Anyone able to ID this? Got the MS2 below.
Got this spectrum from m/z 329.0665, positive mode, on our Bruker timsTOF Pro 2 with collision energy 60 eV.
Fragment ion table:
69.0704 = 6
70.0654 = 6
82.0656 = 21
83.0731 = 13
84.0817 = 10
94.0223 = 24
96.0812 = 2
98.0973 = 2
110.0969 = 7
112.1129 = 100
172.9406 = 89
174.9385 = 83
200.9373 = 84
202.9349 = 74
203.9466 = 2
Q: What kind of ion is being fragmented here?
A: [M+H]+
Q: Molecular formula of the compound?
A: C14H18BrFN2O
Q: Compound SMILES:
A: CN1CCC(CNC(=O)c2cc(F)ccc2Br)CC1
